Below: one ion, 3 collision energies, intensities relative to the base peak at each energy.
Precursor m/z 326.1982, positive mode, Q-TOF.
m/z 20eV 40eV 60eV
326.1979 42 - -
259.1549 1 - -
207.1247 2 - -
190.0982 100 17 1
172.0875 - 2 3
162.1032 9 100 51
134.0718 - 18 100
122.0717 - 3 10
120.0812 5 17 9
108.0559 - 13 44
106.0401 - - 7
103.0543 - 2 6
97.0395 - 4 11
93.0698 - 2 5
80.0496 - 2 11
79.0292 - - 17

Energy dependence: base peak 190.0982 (C10H12N3O+) at low CE -> 134.0718 (C7H8N3+) at high CE.
ADDUCT	[M+H]+
FRAGMENTS	190.0982 C10H12N3O+, 162.1032 C9H12N3+, 134.0718 C7H8N3+, 122.0717 C6H8N3+, 120.0812 C8H10N+, 108.0559 C5H6N3+, 80.0496 C5H6N+, 79.0292 C4H3N2+
FORMULA	C18H23N5O
SMILES	O=C(C1CCCN(c2ncccn2)C1)N1CCCC1c1ccc[nH]1
